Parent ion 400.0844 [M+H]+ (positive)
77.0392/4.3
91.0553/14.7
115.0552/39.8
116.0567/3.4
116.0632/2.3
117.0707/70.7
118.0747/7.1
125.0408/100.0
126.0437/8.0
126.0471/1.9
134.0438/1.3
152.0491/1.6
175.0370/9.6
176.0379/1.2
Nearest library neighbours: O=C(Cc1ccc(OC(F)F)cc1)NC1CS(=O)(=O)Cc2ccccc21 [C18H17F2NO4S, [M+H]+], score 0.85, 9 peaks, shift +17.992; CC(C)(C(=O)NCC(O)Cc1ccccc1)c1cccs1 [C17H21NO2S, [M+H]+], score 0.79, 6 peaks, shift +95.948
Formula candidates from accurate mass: C14H23Cl2N3O4S (-3.8 ppm), C18H16F3NO4S (+4.8 ppm), C12H18FN3O9S (+5.9 ppm), C11H24Cl2FN3O5S (-6.6 ppm), C12H20Cl2FN7OS (-10.0 ppm); 192 CHNOPSFCl formulas within 10 ppm
What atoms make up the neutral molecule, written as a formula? C18H16F3NO4S
Assign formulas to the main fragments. 175.0370 C8H6F3O+
What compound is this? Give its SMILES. O=C(Cc1ccc(OC(F)F)c(F)c1)NC1CS(=O)(=O)Cc2ccccc21
Title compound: 2-[4-(difluoromethoxy)-3-fluorophenyl]-N-(2,2-dioxo-3,4-dihydro-1H-2lambda6-benzothiopyran-4-yl)acetamide
Instrument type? Bruker timsTOF Pro 2
CE: 60 eV
CCS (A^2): 188.5
